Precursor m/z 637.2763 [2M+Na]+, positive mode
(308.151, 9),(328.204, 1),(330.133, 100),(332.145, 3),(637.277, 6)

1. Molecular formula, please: C17H17N5O
2. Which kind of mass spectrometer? Bruker timsTOF Pro 2
3. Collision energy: 20 eV
4. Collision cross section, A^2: 240.7
